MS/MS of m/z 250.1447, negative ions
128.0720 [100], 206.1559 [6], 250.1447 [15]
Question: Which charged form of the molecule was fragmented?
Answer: [M-H]-
Question: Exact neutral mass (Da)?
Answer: 251.1521
Question: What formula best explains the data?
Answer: C14H21NO3
Question: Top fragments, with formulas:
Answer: 206.1559 C13H20NO-; 128.0720 C6H10NO2-
Question: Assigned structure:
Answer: O=C(O)C1CCCN(C(=O)CC2=CCCCC2)C1
Question: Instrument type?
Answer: Bruker timsTOF Pro 2
Question: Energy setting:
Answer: 20 eV
Question: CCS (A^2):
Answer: 164.9
